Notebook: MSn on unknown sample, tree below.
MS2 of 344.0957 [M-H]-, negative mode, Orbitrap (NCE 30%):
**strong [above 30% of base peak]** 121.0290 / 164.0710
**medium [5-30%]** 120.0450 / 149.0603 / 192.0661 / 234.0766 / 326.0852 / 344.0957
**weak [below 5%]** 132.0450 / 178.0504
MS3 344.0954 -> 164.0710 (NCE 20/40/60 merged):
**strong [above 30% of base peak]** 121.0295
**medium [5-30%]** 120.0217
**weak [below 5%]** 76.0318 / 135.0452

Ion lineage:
C18H18NO4S- -(C9H8O2S)-> C9H10NO2-
Q: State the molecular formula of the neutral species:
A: C18H19NO4S
Q: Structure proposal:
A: COC(=O)c1ccc(C(=O)NCC2(O)CCCc3sccc32)cc1
